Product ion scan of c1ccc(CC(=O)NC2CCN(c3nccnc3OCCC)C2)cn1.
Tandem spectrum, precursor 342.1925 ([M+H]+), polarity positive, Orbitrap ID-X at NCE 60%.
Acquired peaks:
big peaks [30-100%]: 92.0495 120.0444 124.0505 164.0819 | mid-size peaks [5-30%]: 70.0651 97.0396 112.0505 119.0604 135.0553 136.0506 137.0710 147.0554 153.0771 181.1085 | small peaks [0-5%]: 146.0713 177.1024
